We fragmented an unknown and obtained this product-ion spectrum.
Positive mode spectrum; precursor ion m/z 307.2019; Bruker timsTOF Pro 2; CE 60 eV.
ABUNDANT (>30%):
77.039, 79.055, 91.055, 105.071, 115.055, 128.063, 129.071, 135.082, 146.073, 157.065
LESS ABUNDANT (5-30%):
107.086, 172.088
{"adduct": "[M+H]+", "precursor_ion": "C17H27N2O3+", "formula": "C17H26N2O3", "groups": "urea, benzene ring", "smiles": "CCN(C)C(=O)NCc1ccc(C)cc1OCC1CCOC1"}
